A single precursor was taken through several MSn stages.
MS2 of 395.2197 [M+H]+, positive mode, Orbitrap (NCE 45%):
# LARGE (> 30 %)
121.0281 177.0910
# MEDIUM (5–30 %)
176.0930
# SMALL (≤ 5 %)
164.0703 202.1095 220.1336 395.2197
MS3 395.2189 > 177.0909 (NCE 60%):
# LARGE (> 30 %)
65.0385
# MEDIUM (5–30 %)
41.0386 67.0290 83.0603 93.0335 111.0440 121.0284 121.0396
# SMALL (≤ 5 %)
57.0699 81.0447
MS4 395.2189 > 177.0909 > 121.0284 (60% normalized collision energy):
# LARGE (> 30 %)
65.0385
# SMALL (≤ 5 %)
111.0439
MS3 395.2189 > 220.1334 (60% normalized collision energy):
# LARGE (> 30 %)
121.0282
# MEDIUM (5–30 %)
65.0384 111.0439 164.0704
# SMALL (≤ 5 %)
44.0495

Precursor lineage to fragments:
C21H27N6O2+ -(C10H14N6)-> C11H13O2+ -(C4H8)-> C7H5O2+
C21H27N6O2+ -(C8H9N5)-> C13H18NO2+
Formula	C21H26N6O2
Smiles	CCCCOc1ccc(C(=O)NCCNc2cc(-n3ccnc3C)ncn2)cc1
